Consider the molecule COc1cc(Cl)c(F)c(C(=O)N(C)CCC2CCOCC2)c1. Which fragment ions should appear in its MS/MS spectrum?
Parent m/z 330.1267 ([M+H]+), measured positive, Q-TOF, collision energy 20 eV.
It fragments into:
186.9964 : 100
330.1268 : 60
230.0382 : 29
218.0384 : 17
113.0966 : 9
312.1162 : 6
95.0862 : 4
173.0170 : 4
300.1162 : 3
CCS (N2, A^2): 197.7
